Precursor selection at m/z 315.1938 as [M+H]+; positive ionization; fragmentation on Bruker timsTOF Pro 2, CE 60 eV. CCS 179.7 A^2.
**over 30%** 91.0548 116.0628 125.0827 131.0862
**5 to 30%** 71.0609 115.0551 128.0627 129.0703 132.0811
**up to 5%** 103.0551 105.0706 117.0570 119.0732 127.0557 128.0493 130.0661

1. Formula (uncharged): C16H22N6O
2. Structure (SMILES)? CC1c2ccccc2CCN1C(=O)NCc1nnc(N(C)C)[nH]1
